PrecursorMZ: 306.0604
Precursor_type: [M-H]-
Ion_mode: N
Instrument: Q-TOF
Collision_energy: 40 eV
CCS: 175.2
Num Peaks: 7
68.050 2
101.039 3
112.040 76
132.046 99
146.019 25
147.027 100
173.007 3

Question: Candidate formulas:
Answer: C15H14FNO3S (-0.5 ppm), C7H13ClF3N5O3 (+5.8 ppm), C7H10F5N5O3 (-8.8 ppm), C14H17Cl2F2N (-9.6 ppm); 57 CHNOPSFCl formulas within 10 ppm
Question: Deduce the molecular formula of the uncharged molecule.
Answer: C15H14FNO3S
Question: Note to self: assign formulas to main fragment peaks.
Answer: 147.027 C9H7S-, 132.046 C5H7FNO2-, 112.040 C5H6NO2-
Question: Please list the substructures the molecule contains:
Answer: carboxylic acid; amide; benzene ring; pyrrolidine; thiophene
Question: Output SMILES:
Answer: O=C(Cc1csc2ccccc12)N1CCC(F)(C(=O)O)C1
